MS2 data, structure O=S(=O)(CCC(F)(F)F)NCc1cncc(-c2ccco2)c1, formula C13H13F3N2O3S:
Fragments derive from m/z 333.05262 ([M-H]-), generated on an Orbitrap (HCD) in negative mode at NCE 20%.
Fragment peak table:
abundant [above 30% of base peak] at m/z 237.03293 [C10H9N2O3S-].
less abundant [5-30%] at m/z 63.96174, 64.96956, 82.96011.
low abundance [below 5%] at m/z 144.04480 [C9H6NO-], 209.07112, 219.02249 [C10H7N2O2S-].
